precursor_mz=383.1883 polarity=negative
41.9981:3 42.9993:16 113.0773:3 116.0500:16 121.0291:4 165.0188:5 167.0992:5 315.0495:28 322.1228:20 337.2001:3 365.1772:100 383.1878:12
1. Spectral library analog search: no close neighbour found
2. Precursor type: [M-H]-
3. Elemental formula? C19H25BN4O4
4. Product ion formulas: 365.1772 C19H22BN4O3-; 167.0992 C7H12BN2O2-; 116.0500 C8H6N-; 42.9993 BO2-
5. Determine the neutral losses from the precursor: H2O (water) to 365.1772
6. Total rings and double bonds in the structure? 10
7. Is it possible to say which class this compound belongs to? Amino acids, peptides, and analogues
8. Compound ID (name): Bortezomib
9. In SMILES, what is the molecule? CC(C)CC(NC(=O)C(Cc1ccccc1)NC(=O)c1cnccn1)B(O)O
10. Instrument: Orbitrap ID-X
11. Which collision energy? merged NCE 15/20/60
